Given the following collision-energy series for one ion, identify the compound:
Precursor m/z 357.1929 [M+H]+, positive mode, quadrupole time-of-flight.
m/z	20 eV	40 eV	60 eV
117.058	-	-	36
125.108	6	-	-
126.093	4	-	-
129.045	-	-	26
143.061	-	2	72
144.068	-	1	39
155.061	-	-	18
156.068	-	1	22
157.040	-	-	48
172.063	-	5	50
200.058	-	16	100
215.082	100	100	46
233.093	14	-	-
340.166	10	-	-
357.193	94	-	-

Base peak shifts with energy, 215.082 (C12H11N2O2+) first, then 200.058 (C11H8N2O2+) at the top of the ramp.
{"fragments": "215.082 C12H11N2O2+; 200.058 C11H8N2O2+; 172.063 C10H8N2O+; 156.068 C10H8N2+; 155.061 C10H7N2+; 143.061 C9H7N2+; 117.058 C8H7N+", "formula": "C19H24N4O3", "smiles": "COc1ccc(C)cc1-n1ccc(C(=O)N2CC(C(N)=O)CCC2C)n1", "name": "1-[1-(2-methoxy-5-methylphenyl)-1H-pyrazole-3-carbonyl]-6-methylpiperidine-3-carboxamide"}
